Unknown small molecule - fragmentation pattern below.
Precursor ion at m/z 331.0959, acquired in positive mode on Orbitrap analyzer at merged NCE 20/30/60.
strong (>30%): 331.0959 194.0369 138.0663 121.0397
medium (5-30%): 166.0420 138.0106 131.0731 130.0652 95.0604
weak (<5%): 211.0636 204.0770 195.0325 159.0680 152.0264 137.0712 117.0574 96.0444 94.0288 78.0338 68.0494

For [M+H]+ the neutral molecule weighs 331.0959 - 1.0073 = 330.0886.
Accurate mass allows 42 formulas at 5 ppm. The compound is C16H15ClN4O2 (+0.8 ppm, 11 rings plus double bonds).
Given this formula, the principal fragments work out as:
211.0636 C10H12ClN2O+, loss of C6H4N2O
194.0369 C10H9ClNO+, loss of C6H7N3O
166.0420 C9H9ClN+, loss of C7H7N3O2
138.0663 C6H8N3O+, loss of C10H8ClNO
138.0106 C7H5ClN+, loss of C9H11N3O2
131.0731 C9H9N+, loss of C7H7ClN3O2
130.0652 C9H8N+, loss of C7H8ClN3O2
121.0397 C6H5N2O+, loss of C10H11ClN2O
95.0604 C5H7N2+, loss of C11H9ClN2O2
Substructures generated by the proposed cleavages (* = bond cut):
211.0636 *NC1CC(=O)N(c2ccc(Cl)cc2)C1
194.0369 *C1CC(=O)N(c2ccc(Cl)cc2)C1
138.0663 *NC(=O)Nc1cccnc1
138.0106 *CN(*)c1ccc(Cl)cc1
The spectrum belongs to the C16H15ClN4O2 compound O=C(Nc1cccnc1)NC1CC(=O)N(c2ccc(Cl)cc2)C1.
